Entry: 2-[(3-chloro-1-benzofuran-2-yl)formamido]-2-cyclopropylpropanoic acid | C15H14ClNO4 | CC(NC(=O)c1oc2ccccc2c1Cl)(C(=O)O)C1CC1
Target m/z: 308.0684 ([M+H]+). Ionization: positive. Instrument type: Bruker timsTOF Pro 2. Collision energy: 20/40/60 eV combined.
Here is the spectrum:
95.050 7 C6H7O+
113.061 15 C6H9O2+
123.000 49 C7H4Cl+
125.016 2 C7H6Cl+
178.990 100 C9H4ClO2+
196.017 78 C9H7ClNO2+
262.064 17 C14H13ClNO2+
308.067 6 C15H15ClNO4+
